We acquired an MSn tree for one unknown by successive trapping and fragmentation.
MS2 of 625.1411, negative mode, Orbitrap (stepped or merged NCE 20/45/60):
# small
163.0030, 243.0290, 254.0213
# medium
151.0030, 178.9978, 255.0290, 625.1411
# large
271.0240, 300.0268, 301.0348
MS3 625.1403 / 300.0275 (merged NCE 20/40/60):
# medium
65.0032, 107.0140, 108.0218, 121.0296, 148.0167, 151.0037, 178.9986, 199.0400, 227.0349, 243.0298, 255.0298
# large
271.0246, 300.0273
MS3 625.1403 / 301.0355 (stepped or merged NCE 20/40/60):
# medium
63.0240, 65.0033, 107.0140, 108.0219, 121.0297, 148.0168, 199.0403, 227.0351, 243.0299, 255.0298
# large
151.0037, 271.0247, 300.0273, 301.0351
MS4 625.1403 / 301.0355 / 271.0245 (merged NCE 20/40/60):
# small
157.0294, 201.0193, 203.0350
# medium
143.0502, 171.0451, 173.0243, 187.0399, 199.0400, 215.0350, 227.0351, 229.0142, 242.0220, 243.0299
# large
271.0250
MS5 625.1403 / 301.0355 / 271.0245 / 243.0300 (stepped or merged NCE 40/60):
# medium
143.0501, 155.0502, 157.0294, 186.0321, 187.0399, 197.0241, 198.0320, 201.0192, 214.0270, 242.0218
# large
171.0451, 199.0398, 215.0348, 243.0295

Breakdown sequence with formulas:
C27H29O17-, minus C12H21O10 gives C15H8O7-
C27H29O17-, minus C12H20O10 gives C15H9O7-, minus CH2O gives C14H7O6-, minus CO gives C13H7O5-
- Which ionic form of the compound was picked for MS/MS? [M-H]-
- Neutral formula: C27H30O17
- Natural-product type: Shikimates and Phenylpropanoids; Flavonoids; Flavonols
- Record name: Quercetin 3-gentiobioside
- SMILES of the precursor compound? O=c1c(OC2OC(COC3OC(CO)C(O)C(O)C3O)C(O)C(O)C2O)c(-c2ccc(O)c(O)c2)oc2cc(O)cc(O)c12
